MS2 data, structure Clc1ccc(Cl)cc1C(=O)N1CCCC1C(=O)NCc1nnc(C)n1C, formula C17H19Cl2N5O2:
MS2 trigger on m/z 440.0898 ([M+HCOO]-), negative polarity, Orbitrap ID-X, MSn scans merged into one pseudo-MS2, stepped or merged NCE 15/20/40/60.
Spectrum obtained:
HIGH	220.084 [C9H10N5O2-] / 248.115 [C11H14N5O2-] / 394.084 [C17H18Cl2N5O2-]
MID	40.019 [C2H2N-] / 41.998 [CNO-] / 44.998 / 144.961 [C6H3Cl2-]
LOW	68.014 [C3H2NO-]
